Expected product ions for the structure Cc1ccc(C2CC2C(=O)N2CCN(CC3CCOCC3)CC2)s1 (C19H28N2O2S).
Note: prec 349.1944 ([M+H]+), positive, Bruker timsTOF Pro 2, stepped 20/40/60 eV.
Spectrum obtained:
97.011 <10> "C5H5S+" / 99.081 <11> "C6H11O+" / 103.055 <18> / 121.066 <6> "C8H9O+" / 122.019 <9> "C7H6S+" / 131.050 <20> / 132.058 <31> / 137.043 <74> "C8H9S+" / 147.027 <24> "C9H7S+" / 150.014 <48> "C8H6OS+" / 165.038 <92> "C9H9OS+" / 183.150 <6> "C10H19N2O+" / 185.166 <31> "C10H21N2O+" / 349.195 <100> "C19H29N2O2S+"
Collision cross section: 191.1
